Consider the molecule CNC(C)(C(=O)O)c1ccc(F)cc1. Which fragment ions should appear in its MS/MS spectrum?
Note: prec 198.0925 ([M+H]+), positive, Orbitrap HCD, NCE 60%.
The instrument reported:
43.018   28 = C2H3O+
75.023   2 = C6H3+
86.003   6
91.054   14
97.044   3 = C6H6F+
101.038   6 = C8H5+
119.049   14 = C8H7O+
121.044   100 = C8H6F+
